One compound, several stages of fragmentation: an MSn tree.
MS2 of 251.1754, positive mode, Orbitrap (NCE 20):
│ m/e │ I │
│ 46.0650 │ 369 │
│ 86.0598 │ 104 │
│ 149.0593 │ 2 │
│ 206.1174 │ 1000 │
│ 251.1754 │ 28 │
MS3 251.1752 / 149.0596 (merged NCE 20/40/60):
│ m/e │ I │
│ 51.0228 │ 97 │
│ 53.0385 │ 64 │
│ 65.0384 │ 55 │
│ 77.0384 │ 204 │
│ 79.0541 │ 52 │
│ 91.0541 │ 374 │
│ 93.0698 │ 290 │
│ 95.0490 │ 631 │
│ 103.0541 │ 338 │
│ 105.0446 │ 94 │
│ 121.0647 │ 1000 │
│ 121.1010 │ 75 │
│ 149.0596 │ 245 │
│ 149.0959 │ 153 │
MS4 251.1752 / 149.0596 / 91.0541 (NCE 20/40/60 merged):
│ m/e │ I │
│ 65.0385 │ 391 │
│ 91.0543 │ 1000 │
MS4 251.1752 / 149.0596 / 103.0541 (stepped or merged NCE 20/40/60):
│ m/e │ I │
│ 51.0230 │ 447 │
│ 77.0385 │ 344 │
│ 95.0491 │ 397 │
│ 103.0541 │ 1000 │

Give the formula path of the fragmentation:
C14H23N2O2+, minus C5H14N2 gives C9H9O2+, minus C2H2O2 gives C7H7+
C14H23N2O2+, minus C5H14N2 gives C9H9O2+, minus CH2O2 gives C8H7+
1. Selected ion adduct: [M+H]+
2. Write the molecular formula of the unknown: C14H22N2O2
3. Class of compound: Benzenoids > Benzene and substituted derivatives > Phenoxy compounds
4. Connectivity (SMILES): CN(C)C(C)c1cccc(OC(=O)N(C)CC)c1
5. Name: rivastigmine
